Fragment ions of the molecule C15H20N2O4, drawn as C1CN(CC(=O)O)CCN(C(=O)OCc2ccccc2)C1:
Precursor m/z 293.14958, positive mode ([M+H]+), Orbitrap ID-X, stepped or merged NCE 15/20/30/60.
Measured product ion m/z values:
s, >30%:
91.05407 [C7H7+]
m, 5-30%:
157.09701 [C7H13N2O2+] 249.15982 [C14H21N2O2+]
w, <5%:
65.03862 [C5H5+] 98.08376 [C5H10N2+] 201.08701 [C8H13N2O4+] 293.14992 [C15H21N2O4+]
